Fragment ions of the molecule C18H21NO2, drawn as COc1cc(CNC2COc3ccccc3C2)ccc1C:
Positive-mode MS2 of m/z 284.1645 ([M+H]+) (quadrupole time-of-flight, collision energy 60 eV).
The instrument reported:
# > 30 %
77.0391 [C6H5+] 79.0547 [C6H7+] 91.0546 [C7H7+] 92.0620 [C7H8+] 103.0546 [C8H7+] 105.0702 [C8H9+] 120.0573 [C8H8O+] 135.0808 [C9H11O+]
# 5–30 %
102.0466 [C8H6+]
# ≤ 5 %
119.0496 [C8H7O+]
CCS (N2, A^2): 172.8
